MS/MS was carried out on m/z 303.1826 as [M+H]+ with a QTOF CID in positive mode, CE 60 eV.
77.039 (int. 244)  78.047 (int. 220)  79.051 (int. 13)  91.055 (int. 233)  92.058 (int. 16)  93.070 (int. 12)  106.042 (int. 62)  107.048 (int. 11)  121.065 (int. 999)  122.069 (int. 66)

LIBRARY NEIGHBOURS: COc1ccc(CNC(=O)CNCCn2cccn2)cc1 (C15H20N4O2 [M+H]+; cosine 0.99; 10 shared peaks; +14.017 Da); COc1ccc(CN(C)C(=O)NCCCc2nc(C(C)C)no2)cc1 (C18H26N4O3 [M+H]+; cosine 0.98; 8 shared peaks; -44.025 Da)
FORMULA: C16H22N4O2
FRAGMENTS: 121.065 C8H9O+, 91.055 C7H7+, 78.047 C6H6+, 77.039 C6H5+
DIAGNOSTIC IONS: 121.065 = methoxybenzyl, 91.055 = benzyl/tropylium, 77.039 = phenyl
SMILES: COc1ccc(CN2CCCN(c3nnc(C)o3)CC2)cc1
